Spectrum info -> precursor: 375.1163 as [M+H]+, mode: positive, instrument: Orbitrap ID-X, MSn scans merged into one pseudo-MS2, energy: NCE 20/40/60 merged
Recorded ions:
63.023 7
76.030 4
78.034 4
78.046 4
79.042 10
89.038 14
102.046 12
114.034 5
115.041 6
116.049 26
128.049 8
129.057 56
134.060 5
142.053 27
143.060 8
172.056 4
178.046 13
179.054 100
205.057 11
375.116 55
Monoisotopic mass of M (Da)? 374.1092
Which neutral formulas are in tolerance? C20H12F2N6 (-0.3 ppm), C21H20ClFO3 (+1.4 ppm), C11H15FN8O6 (-2.2 ppm); 75 CHNOPSFCl formulas within 5 ppm
Assigned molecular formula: C20H12F2N6
Determine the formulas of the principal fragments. 179.054 C10H7F2N+, 178.046 C10H6F2N+, 128.049 C9H6N+, 78.034 C5H4N+, 63.023 C5H3+
Substructure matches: benzene ring, pyridine
Annotated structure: FC(F)(c1ccc2ncccc2c1)c1nnc2ccc(-c3ccncc3)nn12
